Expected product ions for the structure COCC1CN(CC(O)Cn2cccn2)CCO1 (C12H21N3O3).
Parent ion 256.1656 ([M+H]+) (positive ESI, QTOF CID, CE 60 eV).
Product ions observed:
abundant (above 30% of base peak) | 69.046 81.046 112.076 125.072
less abundant (5-30%) | 80.050 82.066 84.082 95.061 98.061 99.068 107.061
low abundance (below 5%) | 68.050 71.074 83.061 84.045 94.066
CCS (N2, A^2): 154.9
